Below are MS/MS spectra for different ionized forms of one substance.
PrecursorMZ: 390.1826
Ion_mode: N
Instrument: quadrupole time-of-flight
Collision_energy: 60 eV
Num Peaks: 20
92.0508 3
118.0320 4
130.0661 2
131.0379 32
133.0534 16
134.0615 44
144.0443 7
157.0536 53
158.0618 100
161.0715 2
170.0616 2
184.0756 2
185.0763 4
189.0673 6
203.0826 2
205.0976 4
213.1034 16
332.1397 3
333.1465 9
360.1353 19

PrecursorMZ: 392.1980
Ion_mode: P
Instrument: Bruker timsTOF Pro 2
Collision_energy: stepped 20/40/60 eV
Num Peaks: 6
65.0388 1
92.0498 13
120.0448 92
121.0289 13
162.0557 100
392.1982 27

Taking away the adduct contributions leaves 391.1899 from 390.1826 as [M-H]-, 391.1907 from 392.1980 as [M+H]+.
1. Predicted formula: C23H25N3O3
2. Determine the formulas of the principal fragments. from the [M-H]- precursor, 360.1353 C21H18N3O3-; 158.0618 C10H8NO-; 157.0536 C10H7NO-; 134.0615 C8H8NO-; 131.0379 C8H5NO-
3. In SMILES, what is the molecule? COc1ccc2[nH]cc(C3CCN(C(=O)c4ccc(NC(C)=O)cc4)CC3)c2c1
